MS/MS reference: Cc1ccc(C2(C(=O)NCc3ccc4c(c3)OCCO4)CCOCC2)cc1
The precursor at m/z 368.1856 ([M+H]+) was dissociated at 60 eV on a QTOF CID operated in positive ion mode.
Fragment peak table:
149.0605:999 131.0498:78 123.0448:388 121.0655:160 119.0862:57 117.0704:98 105.0705:59 105.0341:136 103.0549:51 93.0706:73 91.0549:107 77.0396:240
CCS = 187.0
